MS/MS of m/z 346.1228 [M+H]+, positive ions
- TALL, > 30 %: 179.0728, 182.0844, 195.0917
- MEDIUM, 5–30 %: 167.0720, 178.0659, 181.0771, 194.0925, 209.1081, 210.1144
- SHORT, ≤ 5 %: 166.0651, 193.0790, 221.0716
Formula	C17H19N3O3S
Smiles	CCn1c2ccccc2c2cc(NC(=O)CNS(C)(=O)=O)ccc21
Instrument	Bruker timsTOF Pro 2
Collision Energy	60 eV
Ccs	186.1
